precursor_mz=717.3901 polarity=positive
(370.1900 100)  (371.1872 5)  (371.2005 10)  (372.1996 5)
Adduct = [2M+Na]+
Neutral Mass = 347.2009
Formula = C19H26FN3O2
Fragments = 370.1900 C19H26FN3NaO2+
Instrument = Bruker timsTOF Pro 2
Collision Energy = 20 eV
Ccs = 256.6
